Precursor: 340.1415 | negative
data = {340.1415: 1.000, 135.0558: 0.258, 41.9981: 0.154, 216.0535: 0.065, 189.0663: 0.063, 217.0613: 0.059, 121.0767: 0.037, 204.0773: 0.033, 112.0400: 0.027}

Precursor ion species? [M-H]-. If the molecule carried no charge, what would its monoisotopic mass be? 341.1488. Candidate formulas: C17H19N5O3 (0.0 ppm), C17H27NO2S2 (+1.3 ppm), C14H26ClF2N3S (-4.8 ppm); 22 CHNOPSFCl formulas within 5 ppm. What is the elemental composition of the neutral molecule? C17H19N5O3. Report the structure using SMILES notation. C1(=O)CC(C(=O)Nc2cccc(C(N)=O)c2)C(c2ccnn2C)N1C. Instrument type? Orbitrap ID-X. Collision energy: merged NCE 20/45/60.
